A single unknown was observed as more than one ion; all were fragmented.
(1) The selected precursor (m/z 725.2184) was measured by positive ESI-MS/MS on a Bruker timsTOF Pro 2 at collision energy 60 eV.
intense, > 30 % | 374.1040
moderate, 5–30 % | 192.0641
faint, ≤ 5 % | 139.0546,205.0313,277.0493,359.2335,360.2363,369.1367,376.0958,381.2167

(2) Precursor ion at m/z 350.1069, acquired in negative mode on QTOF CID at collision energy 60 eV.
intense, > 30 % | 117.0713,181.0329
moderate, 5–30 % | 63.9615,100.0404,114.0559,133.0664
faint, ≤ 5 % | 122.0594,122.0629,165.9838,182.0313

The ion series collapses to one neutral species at 351.1146 from 725.2184 as [2M+Na]+, 351.1142 from 350.1069 as [M-H]-.
Provide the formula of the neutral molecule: C17H21NO5S
Give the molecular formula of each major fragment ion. from the [M-H]- precursor, 181.0329 C9H9O2S-; 117.0713 C9H9-; 114.0559 C5H8NO2-; 100.0404 C4H6NO2-; 63.9615 O2S-
Compound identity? (2R)-1-[3-(2,3-dihydro-1H-indene-5-sulfonyl)propanoyl]pyrrolidine-2-carboxylic acid
2D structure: O=C(O)C1CCCN1C(=O)CCS(=O)(=O)c1ccc2c(c1)CCC2
